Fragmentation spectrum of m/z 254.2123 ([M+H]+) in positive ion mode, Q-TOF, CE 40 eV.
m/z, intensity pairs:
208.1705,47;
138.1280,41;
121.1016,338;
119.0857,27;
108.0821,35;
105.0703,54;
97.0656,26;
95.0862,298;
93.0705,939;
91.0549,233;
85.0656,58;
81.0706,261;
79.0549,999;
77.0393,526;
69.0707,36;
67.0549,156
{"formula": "C15H27NO2", "groups": "secondary amine", "smiles": "CCOC1CC(NC2CCOC2)C12CCCCC2"}
